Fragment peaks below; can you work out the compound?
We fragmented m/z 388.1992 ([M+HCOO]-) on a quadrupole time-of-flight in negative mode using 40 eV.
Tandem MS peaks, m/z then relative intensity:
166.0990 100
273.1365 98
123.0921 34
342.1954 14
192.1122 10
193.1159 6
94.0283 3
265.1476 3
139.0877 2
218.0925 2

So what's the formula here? C18H25N5O2. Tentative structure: CC(C)Cn1cc(C(=O)NCc2cccnc2N2CCOCC2)cn1. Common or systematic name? 1-(2-methylpropyl)-N-{[2-(morpholin-4-yl)pyridin-3-yl]methyl}-1H-pyrazole-4-carboxamide.
